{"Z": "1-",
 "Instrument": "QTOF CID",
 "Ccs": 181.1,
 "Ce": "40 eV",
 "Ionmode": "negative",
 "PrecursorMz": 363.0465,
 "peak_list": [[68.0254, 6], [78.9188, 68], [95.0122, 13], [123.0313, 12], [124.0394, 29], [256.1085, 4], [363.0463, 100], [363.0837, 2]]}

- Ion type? [M-H]-
- Provide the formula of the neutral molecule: C15H17BrN4O2
- Identify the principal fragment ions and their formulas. 123.0313 C4H3N4O-, 78.9188 Br-, 68.0254 C2H2N3-
- Name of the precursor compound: N-{[4-(3-bromophenyl)oxan-4-yl]methyl}-1H-1,2,3-triazole-4-carboxamide
- Which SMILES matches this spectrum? c1(C2(CNC(=O)c3c[nH]nn3)CCOCC2)cccc(Br)c1
